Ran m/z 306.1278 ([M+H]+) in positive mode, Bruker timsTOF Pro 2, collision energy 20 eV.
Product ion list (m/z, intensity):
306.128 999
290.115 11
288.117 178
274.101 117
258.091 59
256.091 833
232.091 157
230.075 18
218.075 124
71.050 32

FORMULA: C15H19N3O2S
FRAGMENTS: 288.117 C15H18N3OS+, 274.101 C14H16N3OS+, 256.091 C14H14N3S+, 232.091 C12H14N3S+, 218.075 C11H12N3S+, 71.050 C4H7O+
SMILES: c1cc(-c2nc(SCC(O)COC)n[nH]2)cc2c1CCC2
